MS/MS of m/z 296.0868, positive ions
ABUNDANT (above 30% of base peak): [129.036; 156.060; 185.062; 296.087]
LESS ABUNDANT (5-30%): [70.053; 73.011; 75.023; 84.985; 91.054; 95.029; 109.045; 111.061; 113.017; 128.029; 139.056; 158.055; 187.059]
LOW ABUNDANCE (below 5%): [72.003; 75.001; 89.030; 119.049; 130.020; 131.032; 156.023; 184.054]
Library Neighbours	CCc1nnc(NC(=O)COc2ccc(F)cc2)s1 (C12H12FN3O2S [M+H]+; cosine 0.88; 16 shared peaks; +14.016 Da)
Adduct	[M+H]+
Formula	C13H14FN3O2S
Diagnostic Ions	109.045 = fluorobenzyl
Groups	amide, benzene ring, aryl fluoride
Smiles	CCc1nnc(NC(=O)C(C)Oc2ccc(F)cc2)s1
Name	N-(5-ethyl-1,3,4-thiadiazol-2-yl)-2-(4-fluorophenoxy)propanamide
Instrument	Bruker timsTOF Pro 2
Collision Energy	stepped 20/40/60 eV
Ccs	169.3
